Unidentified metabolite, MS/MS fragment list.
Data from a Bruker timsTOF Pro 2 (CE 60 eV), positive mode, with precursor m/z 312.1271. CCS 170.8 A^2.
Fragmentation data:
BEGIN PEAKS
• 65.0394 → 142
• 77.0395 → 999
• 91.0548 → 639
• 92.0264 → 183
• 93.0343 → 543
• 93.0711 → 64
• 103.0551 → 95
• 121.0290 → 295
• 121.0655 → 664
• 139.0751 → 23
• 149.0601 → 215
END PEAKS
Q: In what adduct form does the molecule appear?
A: [M+H]+
Q: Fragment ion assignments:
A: 121.0655 C8H9O+; 121.0290 C7H5O2+; 93.0343 C6H5O+; 91.0548 C7H7+; 77.0395 C6H5+
Q: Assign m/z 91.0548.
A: C7H7+
Q: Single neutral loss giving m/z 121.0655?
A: C7H13NO3S
Q: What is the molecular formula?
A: C15H21NO4S
Q: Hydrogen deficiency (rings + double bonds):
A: 6
Q: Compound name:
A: 1-(3-ethoxybenzoyl)-3-methanesulfonylpiperidine
Q: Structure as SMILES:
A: CCOc1cccc(C(=O)N2CCCC(S(C)(=O)=O)C2)c1
